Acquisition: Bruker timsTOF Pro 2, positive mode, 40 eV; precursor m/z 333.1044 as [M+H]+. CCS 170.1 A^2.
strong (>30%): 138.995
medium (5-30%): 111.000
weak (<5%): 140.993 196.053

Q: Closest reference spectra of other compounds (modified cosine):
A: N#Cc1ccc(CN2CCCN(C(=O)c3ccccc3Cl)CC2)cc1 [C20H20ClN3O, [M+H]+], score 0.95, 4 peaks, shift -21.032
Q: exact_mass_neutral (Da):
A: 332.0961
Q: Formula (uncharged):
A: C14H21ClN2O3S
Q: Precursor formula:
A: C14H22ClN2O3S+
Q: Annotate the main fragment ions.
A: 138.995 C7H4ClO+; 111.000 C6H4Cl+
Q: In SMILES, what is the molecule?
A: CC(C)N(CCCNC(=O)c1ccccc1Cl)S(C)(=O)=O
